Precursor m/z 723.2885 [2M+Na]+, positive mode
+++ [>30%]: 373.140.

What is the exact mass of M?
350.1491
Deduce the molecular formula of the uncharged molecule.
C18H18N6O2
Instrument:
Bruker timsTOF Pro 2
CE:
20 eV
Collision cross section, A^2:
266.3
